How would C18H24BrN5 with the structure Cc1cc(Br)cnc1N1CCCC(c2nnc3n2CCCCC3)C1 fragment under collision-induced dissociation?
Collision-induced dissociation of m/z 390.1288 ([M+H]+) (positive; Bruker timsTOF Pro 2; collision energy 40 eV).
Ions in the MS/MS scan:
major (30-100%): [204.150 [C12H18N3+] / 390.129 [C18H25BrN5+]]
moderate (5-30%): [148.088 [C8H10N3+] / 190.135 [C11H16N3+] / 192.150 [C11H18N3+] / 213.003 [C8H10BrN2+] / 253.034 [C11H14BrN2+]]
minor (0-5%): [162.103 [C9H12N3+] / 178.134 [C10H16N3+] / 203.143 [C12H17N3+] / 239.018 [C10H12BrN2+]]
